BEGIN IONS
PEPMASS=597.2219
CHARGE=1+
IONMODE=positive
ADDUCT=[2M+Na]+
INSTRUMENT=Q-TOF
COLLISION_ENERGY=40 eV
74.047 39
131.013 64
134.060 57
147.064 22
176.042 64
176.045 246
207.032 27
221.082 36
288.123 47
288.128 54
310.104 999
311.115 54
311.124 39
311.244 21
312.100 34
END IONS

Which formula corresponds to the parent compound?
C16H17NO4
What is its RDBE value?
9
Predicted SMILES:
NC(=O)c1ccc(COc2ccccc2OCCO)cc1
